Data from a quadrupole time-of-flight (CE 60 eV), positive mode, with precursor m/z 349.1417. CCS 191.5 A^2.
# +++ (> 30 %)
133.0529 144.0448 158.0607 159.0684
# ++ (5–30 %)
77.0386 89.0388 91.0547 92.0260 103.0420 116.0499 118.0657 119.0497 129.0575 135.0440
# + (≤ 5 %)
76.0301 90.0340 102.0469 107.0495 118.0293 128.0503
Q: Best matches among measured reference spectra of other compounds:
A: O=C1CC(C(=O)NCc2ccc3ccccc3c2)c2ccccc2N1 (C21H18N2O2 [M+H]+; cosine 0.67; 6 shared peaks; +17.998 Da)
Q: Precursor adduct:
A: [M+H]+
Q: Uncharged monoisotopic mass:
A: 348.1335
Q: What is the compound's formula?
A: C18H16N6O2
Q: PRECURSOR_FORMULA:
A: C18H17N6O2+
Q: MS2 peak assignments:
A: 159.0684 C8H7N4+, 144.0448 C9H6NO+, 77.0386 C6H5+
Q: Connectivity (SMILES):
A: COc1ccc(-c2nc(Cn3nnc(-c4ccc(C)cc4)n3)no2)cc1
